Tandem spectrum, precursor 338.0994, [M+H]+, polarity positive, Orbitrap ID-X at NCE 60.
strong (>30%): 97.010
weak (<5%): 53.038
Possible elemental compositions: C15H19N3O2S2 (+0.8 ppm), C17H14F3NO3 (-1.3 ppm), C11H22ClF2NO4S (-1.5 ppm), C12H20FN3O3S2 (-2.6 ppm); 44 CHNOPSFCl formulas within 5 ppm
Molecular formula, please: C15H19N3O2S2
Identify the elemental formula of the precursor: C15H20N3O2S2+
Major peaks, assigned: 97.010 C5H5S+, 53.038 C4H5+
Structure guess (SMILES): CS(=O)(=O)c1ccc(N2CCN(Cc3cccs3)CC2)nc1
